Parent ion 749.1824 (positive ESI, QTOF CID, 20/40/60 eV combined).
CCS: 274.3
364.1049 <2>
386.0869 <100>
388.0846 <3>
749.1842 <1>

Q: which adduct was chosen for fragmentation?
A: [2M+Na]+
Q: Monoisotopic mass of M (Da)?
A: 363.0963
Q: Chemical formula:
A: C18H21NO3S2
